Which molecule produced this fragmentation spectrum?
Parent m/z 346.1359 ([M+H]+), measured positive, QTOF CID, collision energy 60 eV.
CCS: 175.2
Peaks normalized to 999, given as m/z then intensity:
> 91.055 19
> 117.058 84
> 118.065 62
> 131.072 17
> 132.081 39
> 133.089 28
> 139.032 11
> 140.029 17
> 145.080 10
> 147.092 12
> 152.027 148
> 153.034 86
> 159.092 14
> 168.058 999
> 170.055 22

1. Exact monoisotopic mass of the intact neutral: 345.1278
2. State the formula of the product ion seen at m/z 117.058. C8H7N+
3. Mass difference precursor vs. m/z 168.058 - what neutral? C6H14N2O2S
4. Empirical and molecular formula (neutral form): C15H24ClN3O2S
5. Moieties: aniline nitrogen; sulfonamide; benzene ring; piperazine; aryl chloride
6. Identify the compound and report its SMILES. Cc1cccc(Cl)c1N1CCN(S(=O)(=O)N(C)C(C)C)CC1
